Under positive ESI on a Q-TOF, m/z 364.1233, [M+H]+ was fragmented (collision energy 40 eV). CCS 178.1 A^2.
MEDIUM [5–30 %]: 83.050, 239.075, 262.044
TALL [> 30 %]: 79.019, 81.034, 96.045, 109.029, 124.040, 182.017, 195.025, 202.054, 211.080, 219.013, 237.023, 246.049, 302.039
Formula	C18H19ClFN3O2
Smiles	CN(C)Cc1ccc(C(=O)NCCc2c[nH]c3c(F)cc(Cl)cc23)o1
